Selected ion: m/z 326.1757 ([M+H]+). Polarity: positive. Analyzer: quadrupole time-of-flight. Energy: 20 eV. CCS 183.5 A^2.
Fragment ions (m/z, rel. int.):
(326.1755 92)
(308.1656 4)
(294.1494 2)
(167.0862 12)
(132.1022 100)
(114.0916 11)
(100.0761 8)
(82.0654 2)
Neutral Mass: 325.1678
Precursor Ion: C20H24NO3+
Neutral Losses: H2O (water) to 308.1656
Formula: C20H23NO3
Smiles: COC1CC(CO)N(C(=O)Cc2ccc(-c3ccccc3)cc2)C1
